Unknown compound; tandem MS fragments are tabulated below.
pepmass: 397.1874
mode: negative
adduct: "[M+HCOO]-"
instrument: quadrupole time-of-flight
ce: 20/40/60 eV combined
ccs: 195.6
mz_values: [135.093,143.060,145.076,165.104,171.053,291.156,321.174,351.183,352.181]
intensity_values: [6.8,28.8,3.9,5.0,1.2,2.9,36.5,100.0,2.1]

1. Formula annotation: C20H24N4O2
2. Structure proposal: CCn1cc(C2OCCC2CNc2nc3ccccc3cc2CO)cn1
